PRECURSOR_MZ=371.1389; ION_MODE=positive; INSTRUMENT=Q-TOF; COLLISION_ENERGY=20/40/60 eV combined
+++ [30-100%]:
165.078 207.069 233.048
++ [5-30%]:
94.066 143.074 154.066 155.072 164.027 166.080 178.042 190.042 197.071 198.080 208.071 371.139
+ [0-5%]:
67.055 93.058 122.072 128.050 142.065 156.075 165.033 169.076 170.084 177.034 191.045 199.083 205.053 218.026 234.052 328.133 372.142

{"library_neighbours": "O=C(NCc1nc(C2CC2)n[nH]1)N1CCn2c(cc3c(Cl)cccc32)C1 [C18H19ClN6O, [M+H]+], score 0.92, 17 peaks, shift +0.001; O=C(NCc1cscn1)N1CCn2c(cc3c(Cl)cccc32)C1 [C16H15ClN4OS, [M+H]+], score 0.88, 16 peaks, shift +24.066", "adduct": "[M+H]+", "candidate_formulas": "C18H19ClN6O (+2.0 ppm), C21H15FN6 (-7.0 ppm), C11H23F4N2O5P (+9.6 ppm); 107 CHNOPSFCl formulas within 10 ppm", "formula": "C18H19ClN6O", "fragments": "233.048 C12H10ClN2O+, 207.069 C11H12ClN2+, 165.078 C7H9N4O+", "groups": "urea, benzene ring, indole, aryl chloride", "smiles": "C=CCn1cc(CNC(=O)N2CCn3c(cc4c(Cl)cccc43)C2)nn1", "name": "9-chloro-N-{[1-(prop-2-en-1-yl)-1H-1,2,3-triazol-4-yl]methyl}-1H,2H,3H,4H-pyrazino[1,2-a]indole-2-carboxamide"}
